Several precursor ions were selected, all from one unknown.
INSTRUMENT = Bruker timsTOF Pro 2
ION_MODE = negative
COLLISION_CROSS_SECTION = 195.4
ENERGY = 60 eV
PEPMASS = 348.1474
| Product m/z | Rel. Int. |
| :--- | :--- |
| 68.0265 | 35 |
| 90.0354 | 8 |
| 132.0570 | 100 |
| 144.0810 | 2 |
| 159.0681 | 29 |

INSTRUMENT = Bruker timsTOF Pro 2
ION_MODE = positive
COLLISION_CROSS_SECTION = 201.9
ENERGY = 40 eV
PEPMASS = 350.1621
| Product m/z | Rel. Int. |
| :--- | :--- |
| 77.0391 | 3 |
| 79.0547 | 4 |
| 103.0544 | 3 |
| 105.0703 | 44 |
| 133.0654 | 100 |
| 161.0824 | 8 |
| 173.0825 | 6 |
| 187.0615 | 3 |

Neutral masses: 349.1547 from 348.1474 as [M-H]-; 349.1548 from 350.1621 as [M+H]+.
Formula: C19H19N5O2
Fragments: from the [M-H]- precursor, 159.0681 C8H7N4-, 90.0354 C6H4N-, 68.0265 C2H2N3-
Smiles: Cc1cc(C)cc(C(=O)NCC(=O)Nc2cccc(-n3cnnc3)c2)c1
